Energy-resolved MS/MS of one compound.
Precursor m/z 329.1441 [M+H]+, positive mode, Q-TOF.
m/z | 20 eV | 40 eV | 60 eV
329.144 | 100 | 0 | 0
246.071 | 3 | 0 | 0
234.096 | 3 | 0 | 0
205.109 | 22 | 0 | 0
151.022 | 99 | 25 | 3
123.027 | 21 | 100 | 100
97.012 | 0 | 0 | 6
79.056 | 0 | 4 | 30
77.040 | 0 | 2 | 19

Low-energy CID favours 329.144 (C17H21N4OS+), whereas high-energy CID favours 123.027 (C7H7S+).
formula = C17H20N4OS
smiles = O=C(c1sccc1C1CC1)N1CCC(Nc2cccnn2)CC1
name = N-[1-(3-cyclopropylthiophene-2-carbonyl)piperidin-4-yl]pyridazin-3-amine
